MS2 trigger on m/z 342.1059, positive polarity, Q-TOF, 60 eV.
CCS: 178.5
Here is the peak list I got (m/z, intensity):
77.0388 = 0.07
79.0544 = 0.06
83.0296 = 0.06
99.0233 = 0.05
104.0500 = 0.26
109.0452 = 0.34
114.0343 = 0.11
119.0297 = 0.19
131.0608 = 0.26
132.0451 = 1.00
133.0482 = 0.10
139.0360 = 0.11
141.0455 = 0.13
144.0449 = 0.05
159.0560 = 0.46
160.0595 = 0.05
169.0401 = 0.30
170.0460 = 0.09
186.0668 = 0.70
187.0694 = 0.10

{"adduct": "[M+H]+", "formula": "C18H13F2N3O2", "smiles": "OCC(Nc1ncnc2c1oc1ccccc12)c1c(F)cccc1F"}
